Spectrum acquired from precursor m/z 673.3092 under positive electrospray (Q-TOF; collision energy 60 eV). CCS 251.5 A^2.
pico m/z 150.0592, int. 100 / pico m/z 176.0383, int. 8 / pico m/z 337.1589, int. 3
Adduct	[2M+H]+
Formula	C17H24N2O3S
Fragments	176.0383 C6H10NO3S+; 150.0592 C5H12NO2S+
Name	3-methanesulfonyl-N-[(3-phenylcyclobutyl)methyl]pyrrolidine-1-carboxamide
Smiles	CS(=O)(=O)C1CCN(C(=O)NCC2CC(c3ccccc3)C2)C1
